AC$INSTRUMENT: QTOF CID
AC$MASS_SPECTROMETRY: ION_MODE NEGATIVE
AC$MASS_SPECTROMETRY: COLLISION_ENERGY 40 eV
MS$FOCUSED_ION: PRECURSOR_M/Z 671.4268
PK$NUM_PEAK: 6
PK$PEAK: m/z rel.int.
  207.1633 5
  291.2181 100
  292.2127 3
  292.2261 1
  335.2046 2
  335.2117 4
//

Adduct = [2M-H]-
Neutral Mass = 336.2161
Formula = C17H28N4O3
Groups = carboxylic acid; amide; piperidine
Smiles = CC(C)c1nc(CC2CCN(C(=O)C(C(=O)O)C(C)C)CC2)n[nH]1
